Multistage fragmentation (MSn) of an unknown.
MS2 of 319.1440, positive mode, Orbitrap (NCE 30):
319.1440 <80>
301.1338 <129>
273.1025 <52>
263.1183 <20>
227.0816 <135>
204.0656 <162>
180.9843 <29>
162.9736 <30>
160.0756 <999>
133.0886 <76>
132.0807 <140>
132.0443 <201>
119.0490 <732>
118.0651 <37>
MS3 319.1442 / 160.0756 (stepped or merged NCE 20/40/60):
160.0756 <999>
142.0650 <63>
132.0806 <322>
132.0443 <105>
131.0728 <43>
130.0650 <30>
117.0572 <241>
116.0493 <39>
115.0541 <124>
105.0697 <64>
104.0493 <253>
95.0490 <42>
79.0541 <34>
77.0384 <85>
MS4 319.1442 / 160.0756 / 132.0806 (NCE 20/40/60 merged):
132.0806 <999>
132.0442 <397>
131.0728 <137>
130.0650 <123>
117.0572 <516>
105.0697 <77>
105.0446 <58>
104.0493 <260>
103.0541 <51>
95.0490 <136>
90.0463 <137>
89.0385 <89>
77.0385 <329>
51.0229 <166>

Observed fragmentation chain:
C20H19N2O2+, minus C10H9NO gives C10H10NO+, minus CO gives C9H10N+
So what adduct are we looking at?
[M+H]+
Formula:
C20H18N2O2
Suggested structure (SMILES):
Cc1ccc(-c2cc(C(=O)N3CCCc4ccccc43)no2)cc1
What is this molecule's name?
1-{[5-(4-methylphenyl)-3-isoxazolyl]carbonyl}-1,2,3,4-tetrahydroquinoline
